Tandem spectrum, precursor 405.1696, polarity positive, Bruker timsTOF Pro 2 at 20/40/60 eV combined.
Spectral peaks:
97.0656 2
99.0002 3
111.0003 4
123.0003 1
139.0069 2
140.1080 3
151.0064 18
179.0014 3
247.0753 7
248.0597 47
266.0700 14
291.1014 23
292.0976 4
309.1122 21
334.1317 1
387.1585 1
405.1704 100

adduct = [M+H]+
candidate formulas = C19H17FN10 (+0.4 ppm), C20H25ClN4O3 (+2.0 ppm), C14H25F4N4O3P (+5.6 ppm), C14H30Cl2N4O5 (+7.4 ppm), C25H25ClN2O (-8.0 ppm); 143 CHNOPSFCl formulas within 10 ppm
formula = C20H25ClN4O3
fragments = 309.1122 C14H18ClN4O2+, 248.0597 C12H11ClN3O+, 111.0003 C6H4Cl+
groups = amide, benzene ring, morpholine, aryl chloride
smiles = CC(C)c1nc(C(=O)N2CCOC3(CCOCC3)C2)nn1-c1ccccc1Cl
